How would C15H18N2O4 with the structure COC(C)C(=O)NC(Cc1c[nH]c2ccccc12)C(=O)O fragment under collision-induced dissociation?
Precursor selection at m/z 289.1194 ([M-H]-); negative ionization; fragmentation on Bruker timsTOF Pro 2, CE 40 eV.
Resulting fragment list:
    84.0446/191 = C4H6NO-
    102.0553/276 = C4H8NO2-
    110.0242/661 = C5H4NO2-
    116.0499/1000 = C8H6N-
    130.0669/270 = C9H8N-
    142.0661/408 = C10H8N-
    157.0770/148 = C10H9N2-
    160.0619/161 = C6H10NO4-
CCS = 168.9
